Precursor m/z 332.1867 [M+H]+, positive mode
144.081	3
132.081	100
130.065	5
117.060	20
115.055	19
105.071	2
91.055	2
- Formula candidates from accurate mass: C12H22F5N5 (-0.3 ppm), C9H26FN7O3S (-2.3 ppm), C19H25NO4 (+3.2 ppm); 27 CHNOPSFCl formulas within 10 ppm
- Top-ranked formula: C19H25NO4
- Functional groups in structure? ester, amide, benzene ring
- Structure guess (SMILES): CCOC(=O)C1(NC(=O)COC2CCCC2)Cc2ccccc2C1
- MS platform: Bruker timsTOF Pro 2
- Which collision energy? 60 eV
- Collision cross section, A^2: 177.7
